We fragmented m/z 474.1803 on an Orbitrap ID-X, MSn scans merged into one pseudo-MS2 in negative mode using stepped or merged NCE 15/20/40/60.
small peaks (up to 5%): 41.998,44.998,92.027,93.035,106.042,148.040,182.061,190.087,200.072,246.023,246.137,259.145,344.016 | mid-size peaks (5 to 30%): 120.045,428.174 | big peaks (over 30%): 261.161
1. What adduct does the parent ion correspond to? [M+HCOO]-
2. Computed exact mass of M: 429.1819
3. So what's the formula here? C23H28ClN3O3
4. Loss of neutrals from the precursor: CH2O2 (formic acid from the adduct) to 428.174
5. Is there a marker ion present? 41.998 = cyanate
6. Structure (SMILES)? COc1cccc(CNC(=O)C2(C)CCN(C(=O)Nc3ccc(C)c(Cl)c3)CC2)c1
7. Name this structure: N1-(3-CHLORO-4-METHYLPHENYL)-N4-[(3-METHOXYPHENYL)METHYL]-4-METHYLPIPERIDINE-1,4-DICARBOXAMIDE
